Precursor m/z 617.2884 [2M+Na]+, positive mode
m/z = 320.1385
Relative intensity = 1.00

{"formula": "C14H20FN3O3", "precursor_ion": "C28H40F2N6NaO6+", "rdbe": "6", "instrument": "Bruker timsTOF Pro 2", "collision_energy": "stepped 20/40/60 eV", "ccs": "237.8"}
